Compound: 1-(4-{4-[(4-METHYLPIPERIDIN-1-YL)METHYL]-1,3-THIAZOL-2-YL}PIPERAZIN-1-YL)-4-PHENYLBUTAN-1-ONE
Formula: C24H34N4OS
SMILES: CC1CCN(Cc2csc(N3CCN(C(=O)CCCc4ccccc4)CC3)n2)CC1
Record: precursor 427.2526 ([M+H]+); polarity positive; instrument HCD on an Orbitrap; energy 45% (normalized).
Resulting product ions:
MZ	norm. int.
112.0867	0.14
115.1224	0.06
159.0803	0.08
182.0747	0.41
184.0903	0.18
217.0685	0.07
242.0721	0.23
285.1059	0.06
310.1375	0.15
313.1097	0.15
328.1480	1.00
427.2522	0.07
